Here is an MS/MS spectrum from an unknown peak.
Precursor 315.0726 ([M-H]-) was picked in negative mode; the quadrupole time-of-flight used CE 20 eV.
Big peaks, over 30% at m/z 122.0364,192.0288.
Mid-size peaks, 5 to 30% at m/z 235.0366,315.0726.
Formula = C15H13FN4OS
Smiles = O=C(NCc1cc[nH]n1)c1cnc(Cc2ccc(F)cc2)s1
